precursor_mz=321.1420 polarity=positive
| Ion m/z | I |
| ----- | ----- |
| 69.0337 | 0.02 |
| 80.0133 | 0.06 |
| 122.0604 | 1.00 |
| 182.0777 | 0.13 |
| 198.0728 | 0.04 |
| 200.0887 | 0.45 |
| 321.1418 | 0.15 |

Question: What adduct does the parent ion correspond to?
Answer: [M+H]+
Question: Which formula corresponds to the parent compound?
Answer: C17H18F2N2O2
Question: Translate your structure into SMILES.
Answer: OC1CC(c2cc(F)ccc2F)N(Cc2cnoc2C2CC2)C1
Question: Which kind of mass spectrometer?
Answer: Bruker timsTOF Pro 2
Question: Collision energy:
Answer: 20 eV
Question: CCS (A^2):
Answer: 169.8
